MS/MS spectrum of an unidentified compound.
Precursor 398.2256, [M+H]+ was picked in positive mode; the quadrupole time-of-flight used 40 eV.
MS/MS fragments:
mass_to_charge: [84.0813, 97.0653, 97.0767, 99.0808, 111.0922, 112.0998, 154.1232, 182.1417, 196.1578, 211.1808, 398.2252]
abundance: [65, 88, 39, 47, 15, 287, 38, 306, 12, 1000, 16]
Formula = C20H29F2N3O3
Groups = amide; tertiary amine; benzene ring; piperazine
Smiles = CC(C(=O)Nc1ccccc1OC(F)F)N1CCN(CC2CCOCC2)CC1
